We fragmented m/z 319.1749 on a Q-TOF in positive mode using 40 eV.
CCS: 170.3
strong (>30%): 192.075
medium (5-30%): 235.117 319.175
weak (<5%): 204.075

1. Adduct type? [M+H]+
2. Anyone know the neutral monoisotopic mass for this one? 318.1667
3. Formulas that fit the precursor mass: C14H21F3N4O (+2.8 ppm), C11H25F3N4OS (-7.8 ppm), C9H24F2N6O2S (+8.4 ppm); 26 CHNOPSFCl formulas within 10 ppm
4. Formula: C14H21F3N4O
5. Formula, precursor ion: C14H22F3N4O+
6. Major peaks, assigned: 235.117 C9H14F3N4+, 192.075 C7H9F3N3+
7. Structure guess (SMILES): CCCCC(=O)N(C)Cc1nnc2n1CCCC2C(F)(F)F
